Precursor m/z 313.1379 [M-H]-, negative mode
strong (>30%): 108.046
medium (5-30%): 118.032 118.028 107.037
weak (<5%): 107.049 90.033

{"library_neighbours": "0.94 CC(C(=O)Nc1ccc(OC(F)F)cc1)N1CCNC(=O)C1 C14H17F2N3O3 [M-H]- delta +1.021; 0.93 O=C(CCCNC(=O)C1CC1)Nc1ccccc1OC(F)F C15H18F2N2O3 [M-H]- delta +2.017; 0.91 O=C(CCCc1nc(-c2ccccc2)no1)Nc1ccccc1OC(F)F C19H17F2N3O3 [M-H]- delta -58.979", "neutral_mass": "314.1442", "candidate_formulas": "C13H25F2O4P (-2.2 ppm), C15H20F2N2O3 (+3.1 ppm), C23H19F (-6.1 ppm), C13H28FO3PS (-9.2 ppm); 41 CHNOPSFCl formulas within 10 ppm", "formula": "C15H20F2N2O3", "rdbe": "6", "smiles": "CC1CN(C(C)C(=O)Nc2ccccc2OC(F)F)CC1O", "instrument": "Bruker timsTOF Pro 2", "collision_energy": "60 eV", "ccs": "169.5"}
